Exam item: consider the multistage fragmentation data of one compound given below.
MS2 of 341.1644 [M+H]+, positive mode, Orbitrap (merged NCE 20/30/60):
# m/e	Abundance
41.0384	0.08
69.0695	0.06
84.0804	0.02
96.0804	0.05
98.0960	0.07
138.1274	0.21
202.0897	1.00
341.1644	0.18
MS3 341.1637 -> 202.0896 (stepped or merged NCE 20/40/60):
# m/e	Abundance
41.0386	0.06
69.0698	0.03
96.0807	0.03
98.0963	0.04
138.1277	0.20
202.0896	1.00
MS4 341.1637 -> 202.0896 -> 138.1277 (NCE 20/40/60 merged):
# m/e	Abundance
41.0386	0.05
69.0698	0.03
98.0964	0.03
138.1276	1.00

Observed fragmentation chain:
C15H25N4O3S+ -(C6H9N3O)-> C9H16NO2S+
Question: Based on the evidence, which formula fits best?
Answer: C15H24N4O3S
Question: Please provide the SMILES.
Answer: COc1nccnc1N(C)CC1CCN(S(=O)(=O)C2CC2)CC1
